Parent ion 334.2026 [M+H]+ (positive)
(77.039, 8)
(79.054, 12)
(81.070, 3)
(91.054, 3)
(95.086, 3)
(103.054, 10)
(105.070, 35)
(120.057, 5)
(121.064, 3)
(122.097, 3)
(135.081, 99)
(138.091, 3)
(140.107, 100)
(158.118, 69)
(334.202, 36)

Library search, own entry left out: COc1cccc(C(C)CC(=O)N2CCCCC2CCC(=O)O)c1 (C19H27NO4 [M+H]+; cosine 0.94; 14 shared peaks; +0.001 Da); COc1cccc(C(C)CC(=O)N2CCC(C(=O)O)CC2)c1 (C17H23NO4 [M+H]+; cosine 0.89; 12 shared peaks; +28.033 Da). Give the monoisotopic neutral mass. 333.1940. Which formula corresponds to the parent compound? C19H27NO4. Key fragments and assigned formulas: 158.118 C8H16NO2+, 140.107 C8H14NO+, 135.081 C9H11O+, 120.057 C8H8O+, 105.070 C8H9+, 103.054 C8H7+, 79.054 C6H7+, 77.039 C6H5+. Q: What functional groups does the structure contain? carboxylic acid; amide; methoxy; benzene ring; piperidine. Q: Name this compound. 3-{1-[3-(2-methoxyphenyl)butanoyl]piperidin-2-yl}propanoic acid. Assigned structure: COc1ccccc1C(C)CC(=O)N1CCCCC1CCC(=O)O. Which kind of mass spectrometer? Bruker timsTOF Pro 2. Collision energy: 20/40/60 eV combined. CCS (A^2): 176.0.
